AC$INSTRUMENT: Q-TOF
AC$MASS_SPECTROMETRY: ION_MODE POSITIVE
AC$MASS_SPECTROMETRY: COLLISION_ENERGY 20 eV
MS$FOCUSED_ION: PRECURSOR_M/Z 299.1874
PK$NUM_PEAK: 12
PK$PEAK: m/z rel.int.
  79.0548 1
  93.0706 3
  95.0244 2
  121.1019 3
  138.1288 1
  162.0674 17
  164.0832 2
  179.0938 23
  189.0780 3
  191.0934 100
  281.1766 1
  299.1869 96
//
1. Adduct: [M+H]+
2. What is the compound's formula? C17H22N4O
3. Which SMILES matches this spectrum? Nc1nc(C2CC2)ncc1C(=O)N1CC2(CCC2)C1C1CC1
